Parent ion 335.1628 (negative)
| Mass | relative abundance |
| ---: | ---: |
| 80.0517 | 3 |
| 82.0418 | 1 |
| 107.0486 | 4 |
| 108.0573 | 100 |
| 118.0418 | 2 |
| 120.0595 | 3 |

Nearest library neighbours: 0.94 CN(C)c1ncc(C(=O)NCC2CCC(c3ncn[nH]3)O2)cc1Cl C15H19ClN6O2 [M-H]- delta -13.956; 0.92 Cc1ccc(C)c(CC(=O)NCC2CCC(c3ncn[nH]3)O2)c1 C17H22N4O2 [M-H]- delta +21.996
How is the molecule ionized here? [M-H]-
What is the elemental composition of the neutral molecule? C18H20N6O
Identify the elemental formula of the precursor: C18H19N6O-
Functional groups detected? amide; benzene ring; pyrrolidine; pyrazole
Proposed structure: Cc1cc(C)n(-c2ccc(C(=O)N3CCCC3c3nc[nH]n3)cc2)n1
MS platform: Bruker timsTOF Pro 2
CE: 60 eV
CCS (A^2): 184.8
